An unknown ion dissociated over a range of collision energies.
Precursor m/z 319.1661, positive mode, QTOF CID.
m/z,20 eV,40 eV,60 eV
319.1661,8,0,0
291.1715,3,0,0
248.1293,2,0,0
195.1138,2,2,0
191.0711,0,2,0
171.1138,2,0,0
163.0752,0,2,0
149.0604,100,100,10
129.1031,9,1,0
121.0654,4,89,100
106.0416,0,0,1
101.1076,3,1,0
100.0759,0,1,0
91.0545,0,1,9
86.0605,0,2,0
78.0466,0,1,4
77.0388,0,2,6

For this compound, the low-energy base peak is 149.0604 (C9H9O2+) and the high-energy base peak is 121.0654 (C8H9O+).
- Which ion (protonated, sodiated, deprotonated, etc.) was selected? [M+H]+
- Write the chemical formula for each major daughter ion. 149.0604 C9H9O2+, 121.0654 C8H9O+
- What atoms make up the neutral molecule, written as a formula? C17H22N2O4
- Which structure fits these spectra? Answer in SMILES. COc1ccc2c(c1)OCC2CC(=O)N1CCCNC(=O)C1C
- So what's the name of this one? 4-[2-(6-methoxy-2,3-dihydro-1-benzofuran-3-yl)acetyl]-3-methyl-1,4-diazepan-2-one
